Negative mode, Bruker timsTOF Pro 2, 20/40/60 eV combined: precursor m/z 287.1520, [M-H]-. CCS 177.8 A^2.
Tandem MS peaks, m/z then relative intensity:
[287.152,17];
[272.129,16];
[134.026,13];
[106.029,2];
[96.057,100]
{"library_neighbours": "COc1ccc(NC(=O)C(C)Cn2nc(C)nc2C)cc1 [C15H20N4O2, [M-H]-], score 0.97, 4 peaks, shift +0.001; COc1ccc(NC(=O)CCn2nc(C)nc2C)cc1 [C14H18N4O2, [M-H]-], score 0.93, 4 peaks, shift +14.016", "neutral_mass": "288.1586", "formula": "C15H20N4O2", "name": "3-(3,5-dimethyl-1H-1,2,4-triazol-1-yl)-N-(4-methoxyphenyl)butanamide", "smiles": "C(C(=O)Nc1ccc(OC)cc1)C(C)n1nc(C)nc1C"}
